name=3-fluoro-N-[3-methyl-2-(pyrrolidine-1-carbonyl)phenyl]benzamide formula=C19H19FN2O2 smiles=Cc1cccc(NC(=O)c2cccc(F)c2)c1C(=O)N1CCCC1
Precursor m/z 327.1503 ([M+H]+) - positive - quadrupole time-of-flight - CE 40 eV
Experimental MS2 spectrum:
# High, above 30% of base peak
72.0809 [C4H10N+],123.0246 [C7H4FO+],256.0778 [C15H11FNO2+]
# Mid, 5-30%
95.0293 [C6H4F+],160.0405 [C9H6NO2+]
# Low, below 5%
135.0446
